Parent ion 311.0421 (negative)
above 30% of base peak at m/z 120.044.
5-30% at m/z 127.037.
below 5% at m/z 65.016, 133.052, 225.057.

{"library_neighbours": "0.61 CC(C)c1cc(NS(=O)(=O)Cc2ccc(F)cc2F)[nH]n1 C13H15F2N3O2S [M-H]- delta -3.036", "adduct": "[M-H]-", "formula": "C12H10F2N4O2S", "fragments": "127.037 C7H5F2-", "smiles": "Fc1ccc(CS(=O)(=O)Nc2[nH]nc(C)c2C#N)c(F)c1", "name": "N-(4-cyano-3-methyl-1H-pyrazol-5-yl)-1-(2,4-difluorophenyl)methanesulfonamide", "instrument": "Bruker timsTOF Pro 2", "collision_energy": "40 eV", "ccs": "159.7"}
